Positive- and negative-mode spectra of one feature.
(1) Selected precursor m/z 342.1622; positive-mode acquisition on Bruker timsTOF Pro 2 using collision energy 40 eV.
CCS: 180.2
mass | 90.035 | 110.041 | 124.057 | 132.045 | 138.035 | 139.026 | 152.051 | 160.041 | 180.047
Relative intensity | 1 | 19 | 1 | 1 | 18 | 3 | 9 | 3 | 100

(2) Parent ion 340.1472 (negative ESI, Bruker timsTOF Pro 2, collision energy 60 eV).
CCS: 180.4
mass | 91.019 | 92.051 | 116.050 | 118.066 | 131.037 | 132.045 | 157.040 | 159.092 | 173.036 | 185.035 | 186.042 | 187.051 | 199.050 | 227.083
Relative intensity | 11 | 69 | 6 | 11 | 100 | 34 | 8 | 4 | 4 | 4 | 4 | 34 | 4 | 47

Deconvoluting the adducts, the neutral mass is 341.1549 from 342.1622 as [M+H]+, 341.1545 from 340.1472 as [M-H]-.
FORMULA	C19H20FN3O2
FRAGMENTS	from the [M+H]+ precursor, 180.047 C9H7FNO2+; 160.041 C9H6NO2+; 152.051 C8H7FNO+; 138.035 C7H5FNO+; 110.041 C6H5FN+
SMILES	CC(=O)Nc1cc(C(=O)N2CCC(Nc3ccccc3)C2)ccc1F
